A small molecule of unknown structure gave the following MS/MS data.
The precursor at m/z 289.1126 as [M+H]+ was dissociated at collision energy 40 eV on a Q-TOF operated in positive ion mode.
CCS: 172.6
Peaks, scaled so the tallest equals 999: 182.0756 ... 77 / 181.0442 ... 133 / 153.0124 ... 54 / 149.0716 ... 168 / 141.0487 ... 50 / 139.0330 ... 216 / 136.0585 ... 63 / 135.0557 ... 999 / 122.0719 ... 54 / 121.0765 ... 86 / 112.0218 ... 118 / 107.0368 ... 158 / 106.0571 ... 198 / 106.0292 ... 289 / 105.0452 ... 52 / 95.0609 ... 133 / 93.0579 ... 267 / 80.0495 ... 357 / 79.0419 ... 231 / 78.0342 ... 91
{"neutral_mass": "288.1045", "formula": "C14H16N4OS", "rdbe": "9", "smiles": "Cn1cc(C2CSCCN2C(=O)c2ccncc2)cn1"}
